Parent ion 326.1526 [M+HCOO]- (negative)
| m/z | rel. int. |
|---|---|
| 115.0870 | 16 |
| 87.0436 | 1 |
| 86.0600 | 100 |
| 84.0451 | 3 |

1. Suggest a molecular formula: C14H20FN3O2
2. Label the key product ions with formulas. 115.0870 C5H11N2O-, 86.0600 C4H8NO-, 84.0451 C4H6NO-
3. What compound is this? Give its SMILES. CC(C)(CNC(=O)NCCc1ccc(F)cc1)C(N)=O
4. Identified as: 3-({[2-(4-fluorophenyl)ethyl]carbamoyl}amino)-2,2-dimethylpropanamide
5. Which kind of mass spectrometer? Bruker timsTOF Pro 2
6. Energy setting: 60 eV
7. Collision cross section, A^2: 188.2
